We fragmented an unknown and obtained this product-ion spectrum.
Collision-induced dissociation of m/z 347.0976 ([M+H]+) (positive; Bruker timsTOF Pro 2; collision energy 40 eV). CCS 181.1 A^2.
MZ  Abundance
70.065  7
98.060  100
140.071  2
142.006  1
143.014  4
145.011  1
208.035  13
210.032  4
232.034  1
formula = C15H17ClF2N2O3
smiles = O=C(CC1CCCC(=O)N1)Nc1ccc(Cl)cc1OCC(F)F
name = N-[4-chloro-2-(2,2-difluoroethoxy)phenyl]-2-(6-oxopiperidin-2-yl)acetamide
